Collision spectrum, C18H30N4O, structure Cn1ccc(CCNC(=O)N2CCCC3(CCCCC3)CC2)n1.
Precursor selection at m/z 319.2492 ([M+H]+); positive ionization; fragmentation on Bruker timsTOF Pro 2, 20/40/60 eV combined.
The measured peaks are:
mz=319.250 int=1000, mz=152.083 int=870, mz=168.176 int=840, mz=194.155 int=171, mz=95.086 int=103, mz=81.071 int=47, mz=177.129 int=22
